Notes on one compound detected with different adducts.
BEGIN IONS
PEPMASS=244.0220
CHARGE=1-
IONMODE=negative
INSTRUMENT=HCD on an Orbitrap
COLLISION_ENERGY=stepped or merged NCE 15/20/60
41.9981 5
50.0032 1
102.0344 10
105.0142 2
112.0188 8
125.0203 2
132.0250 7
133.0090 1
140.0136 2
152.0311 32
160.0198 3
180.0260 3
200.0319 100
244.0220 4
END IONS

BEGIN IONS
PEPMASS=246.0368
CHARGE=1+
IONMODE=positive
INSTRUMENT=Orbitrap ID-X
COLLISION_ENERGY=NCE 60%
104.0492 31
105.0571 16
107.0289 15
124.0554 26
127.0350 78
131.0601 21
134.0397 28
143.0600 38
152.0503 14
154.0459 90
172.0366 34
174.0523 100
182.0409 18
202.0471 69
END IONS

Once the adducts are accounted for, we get 245.0293 from 244.0220 as [M-H]-, 245.0295 from 246.0368 as [M+H]+.
Formula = C10H6F3NO3
Fragments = from the [M+H]+ precursor, 202.0471 C9H7F3NO+; 174.0523 C8H7F3N+; 172.0366 C8H5F3N+; 154.0459 C8H6F2N+; 104.0492 C7H6N+
Smiles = FC(F)(F)c1cc(C)nc2oc(C(=O)O)cc12
